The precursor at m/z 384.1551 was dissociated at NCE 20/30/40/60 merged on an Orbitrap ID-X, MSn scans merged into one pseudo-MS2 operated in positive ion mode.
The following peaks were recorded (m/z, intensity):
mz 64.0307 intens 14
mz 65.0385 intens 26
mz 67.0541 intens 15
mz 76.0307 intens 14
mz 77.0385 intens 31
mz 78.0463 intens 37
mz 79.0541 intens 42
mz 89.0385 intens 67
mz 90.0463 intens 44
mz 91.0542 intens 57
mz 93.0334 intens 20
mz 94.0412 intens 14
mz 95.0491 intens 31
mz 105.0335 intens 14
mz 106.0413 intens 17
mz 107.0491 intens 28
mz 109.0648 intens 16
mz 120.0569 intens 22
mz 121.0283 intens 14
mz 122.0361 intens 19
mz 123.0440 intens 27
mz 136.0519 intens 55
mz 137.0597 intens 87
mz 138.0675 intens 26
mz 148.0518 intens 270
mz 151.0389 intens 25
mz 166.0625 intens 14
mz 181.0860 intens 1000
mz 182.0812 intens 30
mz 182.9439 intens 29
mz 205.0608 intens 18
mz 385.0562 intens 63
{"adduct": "[M+H]+", "precursor_ion": "C20H22N3O5+", "fragments": "181.0860 C10H13O3+; 148.0518 C9H8O2+; 137.0597 C8H9O2+; 136.0519 C8H8O2+; 91.0542 C7H7+; 90.0463 C7H6+; 89.0385 C7H5+; 77.0385 C6H5+", "diagnostic_ions": "107.0491 = hydroxybenzyl; 91.0542 = benzyl/tropylium; 77.0385 = phenyl", "formula": "C20H21N3O5", "smiles": "COc1cc(CNC(=O)c2nn(C)c(=O)c3ccccc23)cc(OC)c1OC"}
